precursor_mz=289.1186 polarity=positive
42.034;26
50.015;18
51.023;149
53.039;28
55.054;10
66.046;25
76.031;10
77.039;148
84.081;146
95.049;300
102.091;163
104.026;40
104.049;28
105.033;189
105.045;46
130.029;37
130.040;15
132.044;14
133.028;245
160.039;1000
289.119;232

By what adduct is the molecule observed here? [M+H]+
Candidate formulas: C15H22ClFS (-0.5 ppm), C15H16N2O4 (+1.1 ppm), C9H22Cl2N4O2 (-2.3 ppm); 19 CHNOPSFCl formulas within 5 ppm
What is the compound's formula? C15H16N2O4
Which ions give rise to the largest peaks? 160.039 C9H6NO2+; 133.028 C8H5O2+; 105.033 C7H5O+; 102.091 C5H12NO+; 95.049 C6H7O+
Annotated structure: C(=O)(CN1C(=O)c2ccccc2C1=O)N1CC(O)(CC)C1
Instrument: Orbitrap ID-X, MSn scans merged into one pseudo-MS2
Which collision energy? merged NCE 20/30/40/60
